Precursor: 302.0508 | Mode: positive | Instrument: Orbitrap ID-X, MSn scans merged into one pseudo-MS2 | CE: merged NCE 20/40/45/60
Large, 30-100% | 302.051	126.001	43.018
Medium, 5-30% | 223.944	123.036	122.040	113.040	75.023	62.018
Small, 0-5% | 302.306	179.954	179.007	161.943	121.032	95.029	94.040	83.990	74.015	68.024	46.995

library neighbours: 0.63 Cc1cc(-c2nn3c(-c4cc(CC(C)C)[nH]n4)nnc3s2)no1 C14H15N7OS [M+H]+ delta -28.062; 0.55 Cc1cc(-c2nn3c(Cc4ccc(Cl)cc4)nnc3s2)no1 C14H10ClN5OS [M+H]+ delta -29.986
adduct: [M+H]+
neutral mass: 301.0434
candidate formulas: C14H14Cl2FNO (-0.4 ppm), C13H8FN5OS (+0.5 ppm), C11H13FN3O2PS (-4.9 ppm); 27 CHNOPSFCl formulas within 5 ppm
formula: C13H8FN5OS
fragments: 75.023 C6H3+
smiles: Cc1cc(-c2nn3c(-c4cccc(F)c4)nnc3s2)no1
